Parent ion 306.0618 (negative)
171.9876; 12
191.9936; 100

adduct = [M-H]-
formula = C12H15F2NO4S
fragments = 191.9936 C6H4F2NO2S-, 171.9876 C6H3FNO2S-
smiles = CCC(C)(CNS(=O)(=O)c1ccc(F)cc1F)C(=O)O
instrument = Orbitrap ID-X
collision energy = 30% (normalized)
